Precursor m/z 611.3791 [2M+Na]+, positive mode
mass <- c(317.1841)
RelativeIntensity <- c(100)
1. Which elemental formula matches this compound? C16H26N2O3
2. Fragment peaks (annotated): 317.1841 C16H26N2NaO3+
3. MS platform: Bruker timsTOF Pro 2
4. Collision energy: 20 eV
5. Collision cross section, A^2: 254.5
